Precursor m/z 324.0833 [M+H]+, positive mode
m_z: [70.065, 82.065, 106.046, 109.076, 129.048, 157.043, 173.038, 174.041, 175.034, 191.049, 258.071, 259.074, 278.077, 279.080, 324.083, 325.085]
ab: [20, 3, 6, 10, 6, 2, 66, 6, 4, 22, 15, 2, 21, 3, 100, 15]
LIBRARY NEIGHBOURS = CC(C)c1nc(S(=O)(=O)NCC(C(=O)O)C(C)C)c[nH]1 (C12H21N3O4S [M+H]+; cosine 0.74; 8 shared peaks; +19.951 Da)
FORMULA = C11H15F2N3O4S
PRECURSOR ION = C11H16F2N3O4S+
FRAGMENTS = 278.077 C10H14F2N3O2S+; 258.071 C10H13FN3O2S+; 173.038 C6H9N2O2S+; 129.048 C5H9N2S+; 109.076 C6H9N2+; 106.046 C4H6F2N+; 70.065 C4H8N+
SMILES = CC(C)c1nc(S(=O)(=O)N2CC(F)(F)CC2C(=O)O)c[nH]1
NAME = (2R)-4,4-difluoro-1-{[2-(propan-2-yl)-1H-imidazol-4-yl]sulfonyl}pyrrolidine-2-carboxylic acid
INSTRUMENT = Bruker timsTOF Pro 2
COLLISION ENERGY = stepped 20/40/60 eV
CCS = 164.8
